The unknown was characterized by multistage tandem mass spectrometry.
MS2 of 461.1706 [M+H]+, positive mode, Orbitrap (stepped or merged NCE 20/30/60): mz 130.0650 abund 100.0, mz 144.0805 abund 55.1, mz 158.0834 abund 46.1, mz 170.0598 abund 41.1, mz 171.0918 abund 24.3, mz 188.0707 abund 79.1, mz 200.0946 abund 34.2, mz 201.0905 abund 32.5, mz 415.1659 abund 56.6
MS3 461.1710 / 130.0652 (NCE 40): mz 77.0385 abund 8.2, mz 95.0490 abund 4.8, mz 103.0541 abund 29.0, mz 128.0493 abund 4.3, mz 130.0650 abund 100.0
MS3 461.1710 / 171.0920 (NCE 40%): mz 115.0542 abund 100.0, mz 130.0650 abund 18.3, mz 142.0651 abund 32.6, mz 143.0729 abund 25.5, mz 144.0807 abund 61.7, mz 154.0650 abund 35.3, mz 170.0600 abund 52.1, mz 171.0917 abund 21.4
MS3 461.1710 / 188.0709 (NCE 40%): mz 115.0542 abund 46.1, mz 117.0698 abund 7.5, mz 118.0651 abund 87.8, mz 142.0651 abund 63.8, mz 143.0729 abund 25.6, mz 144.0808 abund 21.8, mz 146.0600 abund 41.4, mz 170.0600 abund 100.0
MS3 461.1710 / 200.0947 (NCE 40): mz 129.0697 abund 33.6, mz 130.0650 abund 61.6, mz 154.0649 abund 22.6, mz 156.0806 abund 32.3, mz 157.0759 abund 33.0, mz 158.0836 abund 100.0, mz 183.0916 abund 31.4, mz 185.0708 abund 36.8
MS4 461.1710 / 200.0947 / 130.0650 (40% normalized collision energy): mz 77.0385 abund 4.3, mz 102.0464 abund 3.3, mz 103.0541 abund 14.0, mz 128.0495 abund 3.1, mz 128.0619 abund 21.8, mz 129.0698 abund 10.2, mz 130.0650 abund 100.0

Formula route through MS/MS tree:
C26H25N2O6+, minus C17H17NO6 gives C9H8N+
C26H25N2O6+, minus C15H14O6 gives C11H11N2+
C26H25N2O6+, minus C15H15NO4 gives C11H10NO2+
C26H25N2O6+, minus C14H13O5 gives C12H12N2O+, minus C3H4NO gives C9H8N+
- Formula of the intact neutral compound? C26H24N2O6
- Elucidated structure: Cc1c(OCC(=O)NC(Cc2c[nH]c3ccccc23)C(=O)O)ccc2c3c(c(=O)oc12)CCC3
- Which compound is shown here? EiM07-17170
